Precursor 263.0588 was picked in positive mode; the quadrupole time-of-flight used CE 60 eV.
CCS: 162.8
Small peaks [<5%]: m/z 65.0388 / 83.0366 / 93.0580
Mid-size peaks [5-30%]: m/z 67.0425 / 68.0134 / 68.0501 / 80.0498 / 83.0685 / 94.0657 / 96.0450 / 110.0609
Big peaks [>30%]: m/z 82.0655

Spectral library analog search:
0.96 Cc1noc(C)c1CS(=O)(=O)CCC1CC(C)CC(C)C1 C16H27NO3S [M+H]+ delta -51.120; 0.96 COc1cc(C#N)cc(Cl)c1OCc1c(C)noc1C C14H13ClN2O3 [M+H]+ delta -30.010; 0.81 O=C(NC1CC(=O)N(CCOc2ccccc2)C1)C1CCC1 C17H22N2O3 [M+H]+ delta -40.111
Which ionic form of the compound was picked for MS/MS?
[M+H]+
Which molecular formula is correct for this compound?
C13H11ClN2O2
Parent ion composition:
C13H12ClN2O2+
Assign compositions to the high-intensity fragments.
110.0609 C6H8NO+, 94.0657 C6H8N+, 82.0655 C5H8N+, 68.0501 C4H6N+, 67.0425 C4H5N+
How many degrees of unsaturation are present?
9
Proper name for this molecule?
3-chloro-4-[(3,5-dimethyl-1,2-oxazol-4-yl)methoxy]benzonitrile
Any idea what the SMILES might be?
Cc1noc(C)c1COc1ccc(C#N)cc1Cl
